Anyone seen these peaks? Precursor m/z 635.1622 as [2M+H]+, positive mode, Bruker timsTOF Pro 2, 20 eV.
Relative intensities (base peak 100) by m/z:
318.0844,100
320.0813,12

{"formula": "C14H15N5S2", "fragments": "318.0844 C14H16N5S2+"}
